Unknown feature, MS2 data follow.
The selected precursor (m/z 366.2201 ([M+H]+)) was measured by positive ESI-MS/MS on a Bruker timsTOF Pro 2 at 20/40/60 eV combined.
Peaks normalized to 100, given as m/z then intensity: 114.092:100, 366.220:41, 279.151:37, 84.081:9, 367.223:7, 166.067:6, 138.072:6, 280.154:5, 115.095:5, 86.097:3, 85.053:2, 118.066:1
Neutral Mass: 365.2115
Precursor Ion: C19H29FN3O3+
Formula: C19H28FN3O3
Rdbe: 7
Smiles: CCN1CCOCC1C(=O)NCC(c1cccc(F)c1)N1CCOCC1
